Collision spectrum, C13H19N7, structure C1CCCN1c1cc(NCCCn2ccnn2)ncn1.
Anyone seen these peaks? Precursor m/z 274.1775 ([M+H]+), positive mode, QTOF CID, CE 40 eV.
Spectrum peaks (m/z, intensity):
mz:177.114 int:100 C9H13N4+ | mz:205.146 int:31 C11H17N4+ | mz:121.077 int:21 C7H9N2+ | mz:135.067 int:12 C6H7N4+ | mz:163.101 int:4 | mz:165.114 int:2 C8H13N4+ | mz:175.098 int:2 C9H11N4+
